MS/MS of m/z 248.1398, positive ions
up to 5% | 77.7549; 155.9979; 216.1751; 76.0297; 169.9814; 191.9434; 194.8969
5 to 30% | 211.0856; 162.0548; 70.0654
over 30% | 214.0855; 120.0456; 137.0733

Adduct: [M+H]+
Neutral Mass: 247.1321
Candidate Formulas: C13H17N3O2 (+1.8 ppm), C11H22NO3P (-4.9 ppm), C12H22ClNO2 (-5.6 ppm); 6 CHNOPSFCl formulas within 10 ppm
Formula: C13H17N3O2
Fragments: 214.0855 C13H12NO2+; 162.0548 C9H8NO2+; 120.0456 C7H6NO+; 70.0654 C4H8N+
Smiles: C1(N)(CC(=O)Nc2ccccc2C(N)=O)CCC1
Instrument: Bruker timsTOF Pro 2
Collision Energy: 20 eV
Ccs: 174.9
